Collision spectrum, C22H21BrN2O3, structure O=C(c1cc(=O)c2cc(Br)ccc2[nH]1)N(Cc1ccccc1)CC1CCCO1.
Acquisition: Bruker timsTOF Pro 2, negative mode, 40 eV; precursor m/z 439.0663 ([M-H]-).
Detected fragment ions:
strong (>30%): 221.9555 [C9H5BrNO-] 439.0645 [C22H20BrN2O3-] 220.9473 [C9H4BrNO-]
medium (5-30%): 338.9898 [C17H10BrNO2-] 78.9182 [Br-] 355.0088 [C17H12BrN2O2-] 274.0743 [C17H10N2O2-] 192.9525
weak (<5%): 316.9931 [C14H10BrN2O2-] 354.0002 [C17H11BrN2O2-] 310.9934 334.0074 [C15H13BrNO3-] 421.0540 [C22H18BrN2O2-] 337.9822 [C17H9BrNO2-] 411.0710 [C21H20BrN2O2-] 303.9966 [C14H11BrNO2-]
